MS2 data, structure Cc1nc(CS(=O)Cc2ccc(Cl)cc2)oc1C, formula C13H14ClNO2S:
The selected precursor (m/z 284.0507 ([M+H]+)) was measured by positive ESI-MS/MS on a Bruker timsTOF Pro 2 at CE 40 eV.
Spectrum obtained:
> 30 %: m/z 110.0605 [C6H8NO+]	111.0683 [C6H9NO+]
5–30 %: m/z 68.0497 [C4H6N+]	125.0158 [C7H6Cl+]
≤ 5 %: m/z 69.0334	82.0651 [C5H8N+]
